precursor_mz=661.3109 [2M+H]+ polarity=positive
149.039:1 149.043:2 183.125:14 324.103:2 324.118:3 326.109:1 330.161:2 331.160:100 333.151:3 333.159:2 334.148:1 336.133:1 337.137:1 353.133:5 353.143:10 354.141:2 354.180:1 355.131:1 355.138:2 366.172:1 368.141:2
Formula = C17H22N4OS
Fragments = 331.160 C17H23N4OS+, 183.125 C8H15N4O+
Rdbe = 9
Smiles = Cc1[nH]ncc1CCCNC(=O)NC1CCSc2ccccc21
Instrument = Bruker timsTOF Pro 2
Collision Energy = 20 eV
Ccs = 251.1
